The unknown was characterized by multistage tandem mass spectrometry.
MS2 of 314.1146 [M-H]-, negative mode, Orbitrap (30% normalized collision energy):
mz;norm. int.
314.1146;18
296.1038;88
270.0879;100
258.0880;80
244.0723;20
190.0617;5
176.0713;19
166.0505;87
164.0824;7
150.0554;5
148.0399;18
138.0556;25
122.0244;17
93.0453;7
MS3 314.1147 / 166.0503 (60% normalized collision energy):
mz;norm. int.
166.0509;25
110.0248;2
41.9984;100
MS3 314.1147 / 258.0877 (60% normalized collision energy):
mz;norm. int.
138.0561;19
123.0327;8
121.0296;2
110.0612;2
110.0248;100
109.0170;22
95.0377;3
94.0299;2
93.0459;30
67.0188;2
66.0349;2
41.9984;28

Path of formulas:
C16H16N3O4-, minus C8H8N2O gives C8H8NO3-
C16H16N3O4-, minus C3H4O gives C13H12N3O3-
Formula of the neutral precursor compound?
C16H17N3O4
Resolved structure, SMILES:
CC(C(=O)Nc1ccncc1)N1C(=O)C2C3CCC(O3)C2C1=O
